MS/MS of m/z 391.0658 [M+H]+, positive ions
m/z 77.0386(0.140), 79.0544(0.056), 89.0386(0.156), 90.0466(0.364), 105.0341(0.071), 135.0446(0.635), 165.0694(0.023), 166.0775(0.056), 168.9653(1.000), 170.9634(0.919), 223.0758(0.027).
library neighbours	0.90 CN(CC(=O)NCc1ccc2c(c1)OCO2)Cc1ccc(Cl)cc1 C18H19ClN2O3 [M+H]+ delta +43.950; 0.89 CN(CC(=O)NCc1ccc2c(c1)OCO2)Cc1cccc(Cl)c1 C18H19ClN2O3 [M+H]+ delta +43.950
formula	C18H19BrN2O3
rdbe	10
name	N-[(1,3-dioxaindan-5-yl)methyl]-2-{[(4-bromophenyl)methyl](methyl)amino}acetamide
smiles	CN(CC(=O)NCc1ccc2c(c1)OCO2)Cc1ccc(Br)cc1
instrument	Bruker timsTOF Pro 2
collision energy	60 eV
ccs	187.3
